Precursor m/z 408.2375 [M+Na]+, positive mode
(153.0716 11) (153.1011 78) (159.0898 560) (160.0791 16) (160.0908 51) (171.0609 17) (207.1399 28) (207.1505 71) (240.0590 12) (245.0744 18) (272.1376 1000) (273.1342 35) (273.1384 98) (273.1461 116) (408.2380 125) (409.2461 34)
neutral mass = 385.2478
formula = C21H31N5O2
smiles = Cc1ccc(CN(C)C(=O)NCC2CCN(Cc3nc(C)c(C)o3)CC2)nc1
instrument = Bruker timsTOF Pro 2
collision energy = 40 eV
ccs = 192.5
